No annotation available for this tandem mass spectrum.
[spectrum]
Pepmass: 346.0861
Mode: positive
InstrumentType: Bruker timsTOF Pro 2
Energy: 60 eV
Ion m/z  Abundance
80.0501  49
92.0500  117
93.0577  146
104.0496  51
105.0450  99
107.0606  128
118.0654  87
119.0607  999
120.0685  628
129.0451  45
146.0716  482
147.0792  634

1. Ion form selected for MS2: [M+H]+
2. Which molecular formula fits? C16H15N3O4S
3. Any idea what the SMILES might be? Cc1cc(NS(=O)(=O)c2ccc(CC(=O)O)cc2)cc2[nH]ncc12
